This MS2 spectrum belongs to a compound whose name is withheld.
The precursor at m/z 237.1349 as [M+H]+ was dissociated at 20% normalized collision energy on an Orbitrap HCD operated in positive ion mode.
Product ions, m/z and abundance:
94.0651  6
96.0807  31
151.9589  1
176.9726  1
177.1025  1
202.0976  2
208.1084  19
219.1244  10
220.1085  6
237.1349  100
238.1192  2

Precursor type [M+H]+; M(neutral) = 237.1349 - 1.0073 = 236.1276 Da.
Accurate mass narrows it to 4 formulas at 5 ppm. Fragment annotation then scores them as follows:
C11H16N4O2 +1.3 ppm, 93%
C8H17FN4O3 -3.6 ppm, 40%
C6H17ClN8 +4.9 ppm, 40%
Annotation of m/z 219.1244 as C11H15N4O+ requires C11H16N4O2; C6H17ClN8 cannot supply it.
Fragment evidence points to C11H16N4O2; deviation +1.3 ppm, 6 rings plus double bonds.
Identify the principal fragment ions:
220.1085 C11H14N3O2+, loss of ammonia (H3N)
219.1244 C11H15N4O+, loss of water (H2O)
208.1084 C10H14N3O2+, loss of CH3N
96.0807 C6H10N+, loss of C5H7N3O2
94.0651 C6H8N+, loss of C5H9N3O2
Substructure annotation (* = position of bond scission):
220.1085 *C(=O)c1cc2n(n1)CC1(CCNCC1)OC2
219.1244 *Cc1cc(C(N)=O)nn1CC1(*)CCNCC1
96.0807 *CC1(*)CCNCC1
94.0651 *CC1(*)CCNCC1
Formula C11H16N4O2 - structure C1CC2(CCN1)Cn1nc(C(N)=O)cc1CO2.
